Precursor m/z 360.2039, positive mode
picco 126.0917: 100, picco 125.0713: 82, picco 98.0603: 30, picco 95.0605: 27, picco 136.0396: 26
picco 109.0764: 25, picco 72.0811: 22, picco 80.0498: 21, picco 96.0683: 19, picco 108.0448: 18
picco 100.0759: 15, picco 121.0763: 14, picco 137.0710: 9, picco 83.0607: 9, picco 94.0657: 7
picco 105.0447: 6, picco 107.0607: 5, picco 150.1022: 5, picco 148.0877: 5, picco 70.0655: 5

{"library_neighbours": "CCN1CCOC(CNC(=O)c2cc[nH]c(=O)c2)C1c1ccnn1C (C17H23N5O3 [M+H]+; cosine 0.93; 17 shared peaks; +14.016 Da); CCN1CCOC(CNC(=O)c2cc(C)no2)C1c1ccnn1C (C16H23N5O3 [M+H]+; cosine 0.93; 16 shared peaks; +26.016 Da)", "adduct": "[M+H]+", "candidate_formulas": "C15H26FN5O4 (-0.7 ppm), C18H25N5O3 (+2.5 ppm), C16H27F2N5S (+3.1 ppm), C16H22FN9 (-4.4 ppm), C11H30N5O6P (+9.1 ppm); 39 CHNOPSFCl formulas within 10 ppm", "formula": "C18H25N5O3", "fragments": "126.0917 C7H12NO+; 125.0713 C6H9N2O+; 98.0603 C5H8NO+", "smiles": "CCN1CCOC(CNC(=O)c2cc(C3CC3)no2)C1c1ccnn1C", "instrument": "Bruker timsTOF Pro 2", "collision_energy": "60 eV", "ccs": "192.3"}
